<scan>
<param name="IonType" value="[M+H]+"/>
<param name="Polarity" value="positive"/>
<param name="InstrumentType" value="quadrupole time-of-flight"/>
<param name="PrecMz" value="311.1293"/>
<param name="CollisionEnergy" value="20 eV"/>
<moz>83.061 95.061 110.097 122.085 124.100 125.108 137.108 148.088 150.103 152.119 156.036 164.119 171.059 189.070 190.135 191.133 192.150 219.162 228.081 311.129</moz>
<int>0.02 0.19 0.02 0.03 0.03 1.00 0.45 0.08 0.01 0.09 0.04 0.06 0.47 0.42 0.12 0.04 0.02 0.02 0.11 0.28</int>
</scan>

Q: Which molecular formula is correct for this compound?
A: C12H18N6O2S
Q: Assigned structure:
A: CC(C)c1cnc(S(=O)(=O)Cc2nnnn2C2CC2)n1C
Q: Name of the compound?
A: 1-cyclopropyl-5-({[1-methyl-5-(propan-2-yl)-1H-imidazol-2-yl]sulfonyl}methyl)-1H-1,2,3,4-tetrazole
